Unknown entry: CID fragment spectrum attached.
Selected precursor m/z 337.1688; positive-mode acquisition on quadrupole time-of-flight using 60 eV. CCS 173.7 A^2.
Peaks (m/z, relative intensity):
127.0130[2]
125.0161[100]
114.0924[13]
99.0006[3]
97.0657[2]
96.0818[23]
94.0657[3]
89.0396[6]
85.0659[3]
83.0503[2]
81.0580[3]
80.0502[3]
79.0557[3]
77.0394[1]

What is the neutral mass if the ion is [M+H]+? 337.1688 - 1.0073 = 336.1615 Da.
10 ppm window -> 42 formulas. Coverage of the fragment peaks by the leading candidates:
C13H22F2N4O4 +1.8 ppm, 100%
C18H25ClN2O2 +3.2 ppm, 99%
C17H25N2O3P +3.7 ppm, 100%
C16H21FN4O3 +5.2 ppm, 100%
Explained-intensity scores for C18H25ClN2O2 and C13H22F2N4O4 are indistinguishable; the molecular formula is C18H25ClN2O2 (+3.2 ppm, RDBE 7).
Breaking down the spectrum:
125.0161 C7H6Cl+, loss of C11H20N2O2; chlorobenzyl
114.0924 C6H12NO+, loss of C12H14ClNO
96.0818 C6H10N+, loss of C12H16ClNO2
89.0396 C7H5+, loss of C11H21ClN2O2
81.0580 C5H7N+, loss of C13H19ClNO2
These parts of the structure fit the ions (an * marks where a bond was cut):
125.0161 *Cc1ccc(Cl)cc1
89.0396 *Cc1ccc(*)cc1
Best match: c1cc(CC(=O)N2CCC(CO)(NCC3CC3)CC2)ccc1Cl [C18H25ClN2O2]
